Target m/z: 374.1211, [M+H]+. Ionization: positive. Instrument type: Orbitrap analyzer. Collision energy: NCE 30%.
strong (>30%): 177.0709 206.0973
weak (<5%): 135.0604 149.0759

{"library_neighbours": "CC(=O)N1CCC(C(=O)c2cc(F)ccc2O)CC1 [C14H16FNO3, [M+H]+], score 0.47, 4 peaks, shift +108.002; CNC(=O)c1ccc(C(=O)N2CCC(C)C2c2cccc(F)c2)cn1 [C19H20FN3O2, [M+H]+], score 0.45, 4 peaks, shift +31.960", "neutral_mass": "373.1148", "formula": "C20H20FNO3S", "fragments": "206.0973 C12H13FNO+; 177.0709 C11H10FO+; 149.0759 C10H10F+", "name": "Prasugrel", "smiles": "CC(=O)Oc1cc2c(s1)CCN(C(C(=O)C1CC1)c1ccccc1F)C2"}
